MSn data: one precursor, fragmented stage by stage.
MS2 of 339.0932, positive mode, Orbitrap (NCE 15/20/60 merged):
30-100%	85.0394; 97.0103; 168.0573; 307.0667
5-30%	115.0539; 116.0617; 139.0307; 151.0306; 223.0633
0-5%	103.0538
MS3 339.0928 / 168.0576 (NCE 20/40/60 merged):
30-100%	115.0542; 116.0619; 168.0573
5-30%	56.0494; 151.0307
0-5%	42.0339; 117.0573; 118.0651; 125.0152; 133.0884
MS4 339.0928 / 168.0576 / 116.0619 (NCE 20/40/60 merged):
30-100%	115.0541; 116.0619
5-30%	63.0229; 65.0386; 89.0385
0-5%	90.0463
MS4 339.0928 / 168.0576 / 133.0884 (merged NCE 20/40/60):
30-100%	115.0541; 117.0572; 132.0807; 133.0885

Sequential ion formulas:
C16H20ClN2O2S+, minus C7H9NO2S gives C9H11ClN+, minus ClH3N gives C9H8+
C16H20ClN2O2S+, minus C7H9NO2S gives C9H11ClN+, minus Cl gives C9H11N+
1. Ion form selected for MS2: [M+H]+
2. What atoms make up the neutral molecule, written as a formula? C16H19ClN2O2S
3. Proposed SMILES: COC(C)(CNC(=O)NCc1cccs1)c1cccc(Cl)c1
